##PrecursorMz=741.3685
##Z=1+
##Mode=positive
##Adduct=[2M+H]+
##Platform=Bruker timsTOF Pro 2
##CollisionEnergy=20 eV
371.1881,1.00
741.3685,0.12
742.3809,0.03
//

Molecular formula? C20H23FN4O2
Fragment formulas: 371.1881 C20H24FN4O2+
